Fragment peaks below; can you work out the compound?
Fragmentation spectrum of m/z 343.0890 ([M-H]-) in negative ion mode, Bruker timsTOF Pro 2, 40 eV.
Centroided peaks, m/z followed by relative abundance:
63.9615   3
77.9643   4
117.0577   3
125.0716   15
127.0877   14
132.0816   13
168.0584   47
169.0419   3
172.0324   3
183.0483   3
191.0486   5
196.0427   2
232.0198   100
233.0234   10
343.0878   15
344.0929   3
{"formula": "C15H21ClN2O3S", "groups": "lactam; sulfonamide; benzene ring; aryl chloride", "smiles": "O=C1CCC(NS(=O)(=O)c2cc(C(C)C)ccc2Cl)CN1C", "name": "2-chloro-N-(1-methyl-6-oxopiperidin-3-yl)-5-(propan-2-yl)benzene-1-sulfonamide"}
